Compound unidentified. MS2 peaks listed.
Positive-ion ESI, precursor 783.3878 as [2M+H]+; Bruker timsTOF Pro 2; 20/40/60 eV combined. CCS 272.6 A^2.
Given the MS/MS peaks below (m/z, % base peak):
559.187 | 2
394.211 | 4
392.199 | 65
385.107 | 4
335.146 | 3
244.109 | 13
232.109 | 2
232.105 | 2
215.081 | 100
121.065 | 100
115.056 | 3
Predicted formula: C23H25N3O3
Annotation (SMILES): COc1ccc(Cn2cc(C(=O)NCC3CCOC3c3ccccc3)cn2)cc1
